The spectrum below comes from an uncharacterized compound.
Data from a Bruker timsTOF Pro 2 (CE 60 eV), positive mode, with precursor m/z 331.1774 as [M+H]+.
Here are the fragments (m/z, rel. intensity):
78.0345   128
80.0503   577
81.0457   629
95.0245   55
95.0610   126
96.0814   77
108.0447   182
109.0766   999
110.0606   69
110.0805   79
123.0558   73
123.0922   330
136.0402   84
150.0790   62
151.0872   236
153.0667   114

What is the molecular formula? C17H22N4O3. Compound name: N-[(2R,3S)-2-(1-ethyl-1H-pyrazol-4-yl)oxan-3-yl]-1-methyl-2-oxo-1,2-dihydropyridine-4-carboxamide. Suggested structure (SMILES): CCn1cc(C2OCCCC2NC(=O)c2ccn(C)c(=O)c2)cn1.
